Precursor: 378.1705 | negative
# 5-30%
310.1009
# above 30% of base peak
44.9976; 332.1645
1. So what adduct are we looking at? [M+HCOO]-
2. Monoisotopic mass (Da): 333.1729
3. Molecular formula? C22H23NO2
4. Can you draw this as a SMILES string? c1(C(=O)NCC(C)(O)CCc2ccccc2)cccc2ccccc12
5. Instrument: Orbitrap ID-X
6. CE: NCE 15%
